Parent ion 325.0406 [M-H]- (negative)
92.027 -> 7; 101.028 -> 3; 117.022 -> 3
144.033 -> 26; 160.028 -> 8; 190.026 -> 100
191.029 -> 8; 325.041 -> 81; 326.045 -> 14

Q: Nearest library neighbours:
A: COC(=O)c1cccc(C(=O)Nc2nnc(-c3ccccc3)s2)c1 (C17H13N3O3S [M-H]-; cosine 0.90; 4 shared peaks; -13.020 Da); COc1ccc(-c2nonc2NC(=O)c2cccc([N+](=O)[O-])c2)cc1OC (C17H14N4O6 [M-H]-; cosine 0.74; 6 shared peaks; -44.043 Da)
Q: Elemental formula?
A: C15H10N4O3S
Q: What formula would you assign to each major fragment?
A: 101.028 C7H3N-
Q: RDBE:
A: 13
Q: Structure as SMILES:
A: O=C(Nc1nc(-c2ccccc2)ns1)c1cccc([N+](=O)[O-])c1
Q: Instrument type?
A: Bruker timsTOF Pro 2
Q: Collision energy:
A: 20/40/60 eV combined
Q: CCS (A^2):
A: 174.4
